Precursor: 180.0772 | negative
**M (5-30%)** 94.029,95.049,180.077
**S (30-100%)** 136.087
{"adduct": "[M-H]-", "neutral_mass": "181.0851", "candidate_formulas": "C8H11N3O2 (-3.6 ppm)", "formula": "C8H11N3O2", "smiles": "Cc1nc2n(n1)CC(C(=O)O)CC2", "instrument": "Orbitrap ID-X", "collision_energy": "NCE 20%"}
